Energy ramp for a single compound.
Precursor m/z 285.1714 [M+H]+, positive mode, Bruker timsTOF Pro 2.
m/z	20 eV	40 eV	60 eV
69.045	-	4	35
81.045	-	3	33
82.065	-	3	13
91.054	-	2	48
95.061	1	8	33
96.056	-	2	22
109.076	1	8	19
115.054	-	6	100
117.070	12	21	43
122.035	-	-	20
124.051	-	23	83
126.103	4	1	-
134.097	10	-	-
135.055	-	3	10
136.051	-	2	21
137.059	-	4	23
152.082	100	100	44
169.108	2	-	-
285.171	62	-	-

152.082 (C7H10N3O+) is most intense at low collision energy but is overtaken by 115.054 (C9H7+) at high collision energy.
Formula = C16H20N4O
Smiles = C1(NC(=O)Nc2cn(C)nc2CC)Cc2ccccc2C1
